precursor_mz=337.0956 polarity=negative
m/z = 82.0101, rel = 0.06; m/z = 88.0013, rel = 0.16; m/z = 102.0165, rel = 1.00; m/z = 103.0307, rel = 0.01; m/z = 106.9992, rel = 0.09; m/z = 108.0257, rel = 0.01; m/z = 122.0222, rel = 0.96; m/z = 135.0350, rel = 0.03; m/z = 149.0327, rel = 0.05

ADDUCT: [M-H]-
FORMULA: C12H17F3N4O2S
FRAGMENTS: 149.0327 C5H4F3N2-
RDBE: 5
SMILES: Cn1ncc(C(F)(F)F)c1S(=O)(=O)NC1CC(N)C12CCC2
INSTRUMENT: Bruker timsTOF Pro 2
COLLISION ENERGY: 60 eV
CCS: 166.0
